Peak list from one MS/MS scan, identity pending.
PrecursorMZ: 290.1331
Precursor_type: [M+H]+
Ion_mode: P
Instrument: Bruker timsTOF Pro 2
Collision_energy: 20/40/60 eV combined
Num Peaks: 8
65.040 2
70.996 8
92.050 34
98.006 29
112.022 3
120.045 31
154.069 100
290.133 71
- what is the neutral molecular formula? C15H19N3OS
- Proper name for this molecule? N-[(2-tert-butyl-1,3-thiazol-4-yl)methyl]-6-methylpyridine-3-carboxamide
- Annotated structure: Cc1ccc(C(=O)NCc2csc(C(C)(C)C)n2)cn1
